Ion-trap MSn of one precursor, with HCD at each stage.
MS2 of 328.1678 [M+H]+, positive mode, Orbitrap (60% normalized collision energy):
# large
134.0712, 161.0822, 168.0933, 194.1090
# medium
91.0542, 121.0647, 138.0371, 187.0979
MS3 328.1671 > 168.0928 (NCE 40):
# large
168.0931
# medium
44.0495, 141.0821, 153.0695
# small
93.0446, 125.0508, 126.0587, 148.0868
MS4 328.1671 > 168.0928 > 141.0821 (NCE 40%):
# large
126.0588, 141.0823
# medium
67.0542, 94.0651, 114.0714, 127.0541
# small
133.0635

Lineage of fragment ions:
C16H19FN7+ -(C8H8N4)-> C8H11FN3+ -(CHN)-> C7H10FN2+
Formula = C16H18FN7
Smiles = CCc1ncnc(N2CCN(c3ncnc4cc[nH]c34)CC2)c1F
